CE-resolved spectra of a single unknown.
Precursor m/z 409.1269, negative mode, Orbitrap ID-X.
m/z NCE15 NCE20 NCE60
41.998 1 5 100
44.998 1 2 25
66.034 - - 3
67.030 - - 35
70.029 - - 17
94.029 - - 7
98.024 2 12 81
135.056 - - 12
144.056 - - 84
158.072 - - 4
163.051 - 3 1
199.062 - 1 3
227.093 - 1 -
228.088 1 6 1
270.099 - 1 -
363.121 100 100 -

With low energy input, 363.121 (C18H15N6O3-) is the prominent product ion; with high energy input, 41.998 (CNO-) is.
1. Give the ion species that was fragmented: [M+HCOO]-
2. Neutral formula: C18H16N6O3
3. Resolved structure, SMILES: O=C(CCc1nc(-c2ccco2)no1)NCc1ccnc(-n2ccnc2)c1
